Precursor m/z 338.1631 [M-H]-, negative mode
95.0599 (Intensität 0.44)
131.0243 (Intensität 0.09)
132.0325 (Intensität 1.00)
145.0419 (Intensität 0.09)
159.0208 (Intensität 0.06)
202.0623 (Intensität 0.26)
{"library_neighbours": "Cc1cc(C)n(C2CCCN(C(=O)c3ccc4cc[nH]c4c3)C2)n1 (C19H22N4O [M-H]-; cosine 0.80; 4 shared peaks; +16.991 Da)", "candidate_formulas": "C18H21N5O2 (+2.5 ppm), C15H25N5O2S (-7.4 ppm), C15H22F5N3 (-8.9 ppm), C16H20F3N5 (+9.7 ppm); 33 CHNOPSFCl formulas within 10 ppm", "formula": "C18H21N5O2", "fragments": "202.0623 C10H8N3O2-; 159.0208 C8H3N2O2-; 145.0419 C8H5N2O-; 131.0243 C7H3N2O-; 95.0599 C5H7N2-", "smiles": "CCc1nccn1C1CCCN(C(=O)c2ccc3[nH]c(=O)[nH]c3c2)C1", "instrument": "Bruker timsTOF Pro 2", "collision_energy": "60 eV", "ccs": "201.0"}
